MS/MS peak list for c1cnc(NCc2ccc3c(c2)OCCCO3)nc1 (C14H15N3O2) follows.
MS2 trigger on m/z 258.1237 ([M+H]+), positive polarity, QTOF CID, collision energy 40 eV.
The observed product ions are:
m/z	norm. int.
77.0389	0.103
79.0294	0.084
79.0542	0.079
81.0447	0.063
91.0545	0.053
105.0340	0.056
107.0497	0.092
107.0858	0.026
108.0560	0.610
115.0547	0.036
117.0702	0.110
123.0445	0.199
135.0447	1.000
135.0808	0.039
145.0645	0.021
163.0759	0.505
Ion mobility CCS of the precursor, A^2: 157.7
